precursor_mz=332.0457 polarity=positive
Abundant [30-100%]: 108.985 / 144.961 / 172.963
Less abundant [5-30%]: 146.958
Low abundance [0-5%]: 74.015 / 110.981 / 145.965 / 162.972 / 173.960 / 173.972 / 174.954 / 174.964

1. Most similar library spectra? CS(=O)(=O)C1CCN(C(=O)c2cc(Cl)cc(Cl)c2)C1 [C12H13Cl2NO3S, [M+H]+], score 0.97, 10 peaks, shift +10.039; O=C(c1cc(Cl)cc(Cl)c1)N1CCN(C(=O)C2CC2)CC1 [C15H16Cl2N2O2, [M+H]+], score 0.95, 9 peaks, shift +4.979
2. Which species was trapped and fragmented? [M+H]+
3. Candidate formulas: C8H12F3N5O2S2 (-0.1 ppm), C14H10F4NO2P (-0.3 ppm), C14H15Cl2NO4 (+1.8 ppm); 89 CHNOPSFCl formulas within 10 ppm
4. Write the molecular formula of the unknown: C14H15Cl2NO4
5. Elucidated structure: O=C(O)CN(C(=O)c1ccc(Cl)c(Cl)c1)C1CCOCC1
6. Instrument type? Bruker timsTOF Pro 2
7. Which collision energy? 60 eV
8. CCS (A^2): 246.3
